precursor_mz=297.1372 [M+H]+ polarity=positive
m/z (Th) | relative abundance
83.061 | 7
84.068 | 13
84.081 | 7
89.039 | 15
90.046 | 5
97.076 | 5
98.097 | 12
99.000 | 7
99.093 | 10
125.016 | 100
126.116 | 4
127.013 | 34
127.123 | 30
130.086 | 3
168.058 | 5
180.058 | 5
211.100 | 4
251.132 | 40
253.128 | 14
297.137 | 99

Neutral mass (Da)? 296.1292. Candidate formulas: C8H21ClN8S (+0.3 ppm), C12H22ClFN2O3 (-1.3 ppm), C15H21ClN2O2 (+2.6 ppm), C13H26ClO3P (-3.0 ppm), C8H17F5N4O2 (+9.3 ppm); 29 CHNOPSFCl formulas within 10 ppm. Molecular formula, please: C15H21ClN2O2. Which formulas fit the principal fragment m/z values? 251.132 C14H20ClN2+, 127.123 C7H15N2+, 125.016 C7H6Cl+, 99.093 C5H11N2+, 98.097 C6H12N+, 89.039 C7H5+, 84.068 C4H8N2+, 83.061 C4H7N2+. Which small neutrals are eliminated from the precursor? CH2O2 (formic acid (or H2O + CO)) to 251.132. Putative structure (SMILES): N1(Cc2cccc(Cl)c2)CCN(C(CC)C(=O)O)CC1. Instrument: Bruker timsTOF Pro 2. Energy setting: stepped 20/40/60 eV. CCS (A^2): 169.6.
